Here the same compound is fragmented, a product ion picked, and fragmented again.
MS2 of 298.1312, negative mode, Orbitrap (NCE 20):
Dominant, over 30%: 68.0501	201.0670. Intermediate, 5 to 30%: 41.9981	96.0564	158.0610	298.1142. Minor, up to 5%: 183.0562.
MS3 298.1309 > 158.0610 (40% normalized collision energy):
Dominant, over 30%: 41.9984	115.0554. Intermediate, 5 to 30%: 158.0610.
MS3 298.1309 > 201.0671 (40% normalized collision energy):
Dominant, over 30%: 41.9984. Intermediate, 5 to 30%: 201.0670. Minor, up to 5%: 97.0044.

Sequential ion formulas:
C15H16N5O2- -(C5H8N4O)-> C10H8NO-
C15H16N5O2- -(C4H7N3)-> C11H9N2O2-
1. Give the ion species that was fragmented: [M-H]-
2. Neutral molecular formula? C15H17N5O2
3. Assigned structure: CCn1nncc1C(=O)N1Cc2ccccc2CC1C(N)=O
